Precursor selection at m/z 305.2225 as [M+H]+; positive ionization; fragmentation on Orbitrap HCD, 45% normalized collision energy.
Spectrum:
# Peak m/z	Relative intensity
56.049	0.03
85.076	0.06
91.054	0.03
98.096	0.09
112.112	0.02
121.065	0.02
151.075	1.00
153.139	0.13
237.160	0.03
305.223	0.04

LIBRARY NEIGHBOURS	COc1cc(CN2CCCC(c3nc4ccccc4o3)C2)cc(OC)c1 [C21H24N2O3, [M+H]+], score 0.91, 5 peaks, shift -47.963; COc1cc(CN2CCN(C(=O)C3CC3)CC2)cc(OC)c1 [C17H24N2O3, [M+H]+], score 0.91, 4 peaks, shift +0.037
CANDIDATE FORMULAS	C18H28N2O2 (+0.5 ppm), C15H29FN2O3 (-3.3 ppm), C13H29ClN6 (+3.3 ppm), C16H33O3P (-5.0 ppm); 5 CHNOPSFCl formulas within 5 ppm
FORMULA	C18H28N2O2
GROUPS	methoxy; tertiary amine; benzene ring; piperazine
SMILES	COc1cc(CN2CCN(C3CCCC3)CC2)cc(OC)c1
